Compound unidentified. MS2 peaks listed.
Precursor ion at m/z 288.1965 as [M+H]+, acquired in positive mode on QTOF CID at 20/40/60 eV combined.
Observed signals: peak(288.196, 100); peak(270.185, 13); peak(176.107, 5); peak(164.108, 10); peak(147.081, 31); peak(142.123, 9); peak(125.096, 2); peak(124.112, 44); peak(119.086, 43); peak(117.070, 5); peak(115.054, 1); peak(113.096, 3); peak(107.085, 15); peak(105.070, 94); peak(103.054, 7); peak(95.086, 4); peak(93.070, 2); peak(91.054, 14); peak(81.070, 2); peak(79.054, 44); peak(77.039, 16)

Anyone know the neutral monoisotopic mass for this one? 287.1885. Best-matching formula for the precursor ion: C18H26NO2+. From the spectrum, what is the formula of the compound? C18H25NO2. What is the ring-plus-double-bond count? 7. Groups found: amide; alcohol; benzene ring; pyrrolidine. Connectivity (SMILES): Cc1ccc(CCC(=O)N2CCC(O)C23CCCC3)cc1.
